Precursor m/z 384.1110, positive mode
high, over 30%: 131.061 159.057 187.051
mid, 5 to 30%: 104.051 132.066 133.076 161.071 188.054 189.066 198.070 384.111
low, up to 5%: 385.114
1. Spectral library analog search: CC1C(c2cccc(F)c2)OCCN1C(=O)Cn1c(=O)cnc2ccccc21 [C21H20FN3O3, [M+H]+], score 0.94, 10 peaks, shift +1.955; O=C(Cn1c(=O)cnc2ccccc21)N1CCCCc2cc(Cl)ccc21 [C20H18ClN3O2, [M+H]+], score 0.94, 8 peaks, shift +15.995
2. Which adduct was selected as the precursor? [M+H]+
3. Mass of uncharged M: 383.1037
4. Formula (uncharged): C20H18ClN3O3
5. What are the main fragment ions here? 198.070 C10H13ClNO+, 189.066 C10H9N2O2+, 187.051 C10H7N2O2+, 161.071 C9H9N2O+, 133.076 C8H9N2+
6. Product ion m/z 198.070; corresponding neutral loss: C10H6N2O2
7. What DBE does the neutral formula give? 13
8. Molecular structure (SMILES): C1(c2ccc(Cl)cc2)CN(C(=O)Cn2c(=O)cnc3ccccc32)CCO1
9. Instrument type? Bruker timsTOF Pro 2
10. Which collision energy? 20/40/60 eV combined
11. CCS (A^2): 276.7
